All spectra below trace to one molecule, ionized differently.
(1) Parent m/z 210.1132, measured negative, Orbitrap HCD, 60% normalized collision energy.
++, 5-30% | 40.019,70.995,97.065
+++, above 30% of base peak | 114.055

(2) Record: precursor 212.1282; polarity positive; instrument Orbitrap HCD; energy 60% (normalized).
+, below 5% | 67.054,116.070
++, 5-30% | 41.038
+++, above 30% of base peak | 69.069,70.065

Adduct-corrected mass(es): 211.1205 from 210.1132 as [M-H]-; 211.1209 from 212.1282 as [M+H]+.
Give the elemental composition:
C11H17NO3
Q: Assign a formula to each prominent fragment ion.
from the [M+H]+ precursor, 116.070 C5H10NO2+, 70.065 C4H8N+, 69.069 C5H9+, 41.038 C3H5+
SMILES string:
O=C(O)C1CCCN1C(=O)C1CCCC1
